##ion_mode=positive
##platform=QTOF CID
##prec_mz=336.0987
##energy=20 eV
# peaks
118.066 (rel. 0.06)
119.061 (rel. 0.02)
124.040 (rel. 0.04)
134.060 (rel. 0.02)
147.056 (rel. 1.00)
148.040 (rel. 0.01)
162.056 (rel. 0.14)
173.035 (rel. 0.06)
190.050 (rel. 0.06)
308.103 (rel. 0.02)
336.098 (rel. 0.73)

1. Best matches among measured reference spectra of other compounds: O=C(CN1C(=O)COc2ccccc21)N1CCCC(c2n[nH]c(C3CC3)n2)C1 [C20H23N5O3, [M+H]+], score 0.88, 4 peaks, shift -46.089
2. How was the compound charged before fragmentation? [M+H]+
3. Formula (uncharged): C18H13N3O4
4. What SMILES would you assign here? O=C(O)C1CN(C(=O)c2cc(-c3ccncc3)on2)c2ccccc21
